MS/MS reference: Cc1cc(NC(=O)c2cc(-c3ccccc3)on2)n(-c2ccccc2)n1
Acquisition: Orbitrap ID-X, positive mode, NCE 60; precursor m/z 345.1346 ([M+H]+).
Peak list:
[104.049, 3],[116.049, 5] C8H6N+,[117.057, 5] C8H7N+,[130.065, 3] C9H8N+,[131.060, 17],[132.044, 6],[133.076, 6],[157.076, 4] C10H9N2+,[159.055, 13] C9H7N2O+,[160.050, 3],[172.087, 3] C10H10N3+,[200.082, 100] C11H10N3O+
